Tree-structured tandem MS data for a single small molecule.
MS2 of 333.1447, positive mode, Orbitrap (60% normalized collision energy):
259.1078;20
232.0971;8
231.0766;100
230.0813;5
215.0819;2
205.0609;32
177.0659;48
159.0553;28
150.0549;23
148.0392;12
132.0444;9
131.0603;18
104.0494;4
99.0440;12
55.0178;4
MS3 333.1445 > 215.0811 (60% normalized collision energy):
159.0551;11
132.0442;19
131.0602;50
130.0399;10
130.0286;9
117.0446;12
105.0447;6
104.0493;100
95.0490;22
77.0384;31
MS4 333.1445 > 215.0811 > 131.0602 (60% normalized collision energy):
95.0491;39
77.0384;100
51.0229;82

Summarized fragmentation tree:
C17H21N2O5+ -(C5H10O3)-> C12H11N2O2+ -(C4H4O2)-> C8H7N2+
Question: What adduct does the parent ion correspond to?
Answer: [M+H]+
Question: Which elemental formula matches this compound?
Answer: C17H20N2O5
Question: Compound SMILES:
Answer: CCOC(=O)C(CC)c1cc2n(c(=O)c1C#N)CCC21OCCO1
